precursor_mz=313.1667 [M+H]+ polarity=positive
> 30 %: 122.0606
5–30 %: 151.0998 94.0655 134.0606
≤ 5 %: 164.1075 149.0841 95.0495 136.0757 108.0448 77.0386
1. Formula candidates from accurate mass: C17H20N4O2 (+2.6 ppm), C15H25N2O3P (-2.7 ppm), C16H25ClN2O2 (-3.3 ppm), C9H24N6O4S (+4.6 ppm); 31 CHNOPSFCl formulas within 10 ppm
2. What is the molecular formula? C17H20N4O2
3. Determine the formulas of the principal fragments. 164.1075 C10H14NO+; 151.0998 C7H11N4+; 134.0606 C8H8NO+; 122.0606 C7H8NO+; 94.0655 C6H8N+
4. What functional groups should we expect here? aniline nitrogen; benzene ring; pyrazole
5. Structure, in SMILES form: CCOc1ccccc1N(C)Cc1cc(-c2cnn(C)c2)no1
6. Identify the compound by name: 2-ethoxy-N-methyl-N-{[3-(1-methyl-1H-pyrazol-4-yl)-1,2-oxazol-5-yl]methyl}aniline
7. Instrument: Bruker timsTOF Pro 2
8. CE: 40 eV
9. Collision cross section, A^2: 177.2
